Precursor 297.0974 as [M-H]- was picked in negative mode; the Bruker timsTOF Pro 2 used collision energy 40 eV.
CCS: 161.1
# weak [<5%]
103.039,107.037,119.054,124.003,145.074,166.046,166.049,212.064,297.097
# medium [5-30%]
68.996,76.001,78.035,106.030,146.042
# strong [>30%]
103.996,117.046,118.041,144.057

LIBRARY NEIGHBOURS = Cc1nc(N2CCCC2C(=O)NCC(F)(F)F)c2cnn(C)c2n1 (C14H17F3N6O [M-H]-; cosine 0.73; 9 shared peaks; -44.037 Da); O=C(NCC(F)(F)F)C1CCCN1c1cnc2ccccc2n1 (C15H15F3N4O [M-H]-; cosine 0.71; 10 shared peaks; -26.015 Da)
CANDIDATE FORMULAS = C9H19ClN4O5 (+0.9 ppm), C13H13F3N4O (+1.8 ppm), C14H18O7 (-1.9 ppm), C8H16F2N6O2S (+7.8 ppm); 38 CHNOPSFCl formulas within 10 ppm
FORMULA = C13H13F3N4O
FRAGMENTS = 146.042 C6H6F2NO-; 144.057 C8H6N3-; 118.041 C6H4N3-; 117.046 C7H5N2-; 106.030 C6H4NO-; 103.996 C3F2NO-; 76.001 C2F2N-; 68.996 CF3-
GROUPS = amide; nitrile; pyridine; pyrrolidine; trifluoromethyl
SMILES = N#Cc1cccnc1N1CCCC1C(=O)NCC(F)(F)F
